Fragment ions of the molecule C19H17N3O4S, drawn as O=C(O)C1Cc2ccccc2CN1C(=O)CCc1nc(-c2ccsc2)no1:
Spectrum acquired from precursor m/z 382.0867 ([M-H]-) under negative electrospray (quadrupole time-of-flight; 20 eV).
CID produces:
HIGH (>30%):
176.071 [C10H10NO2-], 338.096 [C18H16N3O2S-], 382.086 [C19H16N3O4S-]
MID (5-30%):
205.007 [C9H5N2O2S-]
LOW (<5%):
98.024 [C4H4NO2-], 164.005 [C7H4N2OS-], 174.092 [C11H12NO-], 229.098
CCS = 208.7
